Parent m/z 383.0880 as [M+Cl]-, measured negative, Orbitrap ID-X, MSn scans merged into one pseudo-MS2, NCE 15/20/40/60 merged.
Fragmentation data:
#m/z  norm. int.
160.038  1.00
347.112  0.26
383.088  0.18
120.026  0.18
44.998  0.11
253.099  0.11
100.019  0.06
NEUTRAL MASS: 348.1198
PRECURSOR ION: C17H15ClF3N4O-
FRAGMENTS: 347.112 C17H14F3N4O-; 160.038 C7H5F3N-; 120.026 C7H3FN-; 100.019 C7H2N-
FORMULA: C17H15F3N4O
GROUPS: urea; benzene ring; imidazole; trifluoromethyl
SMILES: Cc1nc2cc(NC(=O)Nc3cccc(C(F)(F)F)c3)ccc2n1C
